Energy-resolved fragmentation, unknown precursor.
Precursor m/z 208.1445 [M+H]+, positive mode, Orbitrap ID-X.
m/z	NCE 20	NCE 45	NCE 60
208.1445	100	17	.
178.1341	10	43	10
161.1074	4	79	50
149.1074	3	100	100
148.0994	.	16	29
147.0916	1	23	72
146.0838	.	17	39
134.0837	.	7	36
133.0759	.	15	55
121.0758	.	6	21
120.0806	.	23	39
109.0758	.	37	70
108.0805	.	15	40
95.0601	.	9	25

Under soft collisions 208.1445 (C11H18N3O+) leads; under hard collisions 149.1074 (C9H13N2+) leads.
fragments	178.1341 C10H16N3+, 161.1074 C10H13N2+, 149.1074 C9H13N2+, 148.0994 C9H12N2+, 147.0916 C9H11N2+, 146.0838 C9H10N2+, 134.0837 C8H10N2+, 133.0759 C8H9N2+
formula	C11H17N3O
smiles	Cn1cnc2c1CCNC21CCOCC1
